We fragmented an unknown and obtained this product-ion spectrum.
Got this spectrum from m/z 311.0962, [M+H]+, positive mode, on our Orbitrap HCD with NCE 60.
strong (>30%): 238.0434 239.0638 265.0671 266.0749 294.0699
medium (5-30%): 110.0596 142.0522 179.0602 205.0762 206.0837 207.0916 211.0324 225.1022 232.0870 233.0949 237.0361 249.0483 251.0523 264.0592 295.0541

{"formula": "C16H14N4OS", "smiles": "NC(=O)c1sc2nc3c(c(-c4cccnc4)c2c1N)CCC3"}
